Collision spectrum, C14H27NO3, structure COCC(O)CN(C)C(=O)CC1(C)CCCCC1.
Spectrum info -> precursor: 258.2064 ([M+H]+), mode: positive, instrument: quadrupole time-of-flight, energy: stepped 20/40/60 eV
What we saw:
- small peaks (≤ 5 %): 227.1655 [C13H23O3+]
- mid-size peaks (5–30 %): 88.0766 [C4H10NO+],102.0919 [C5H12NO+],226.1808 [C13H24NO2+],240.1961 [C14H26NO2+],258.2068 [C14H28NO3+]
- big peaks (> 30 %): 97.1017 [C7H13+],120.1025 [C5H14NO2+]
